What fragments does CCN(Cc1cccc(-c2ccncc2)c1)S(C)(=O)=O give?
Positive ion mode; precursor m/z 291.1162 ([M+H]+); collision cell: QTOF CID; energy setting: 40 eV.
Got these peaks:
strong (>30%): 169.0887 [C12H11N+] 197.1076 [C13H13N2+]
medium (5-30%): 183.0918 [C12H11N2+] 211.1231 [C14H15N2+]
weak (<5%): 155.0732 [C11H9N+]
